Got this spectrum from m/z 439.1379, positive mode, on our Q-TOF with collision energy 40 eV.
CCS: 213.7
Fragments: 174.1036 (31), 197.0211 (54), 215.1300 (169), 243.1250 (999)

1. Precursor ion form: [M+H]+
2. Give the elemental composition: C21H22N6OS2
3. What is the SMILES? Cc1cc(C)nc(-n2nc(C)c(CC(=O)Nc3nc(-c4ccc(C)s4)cs3)c2C)n1
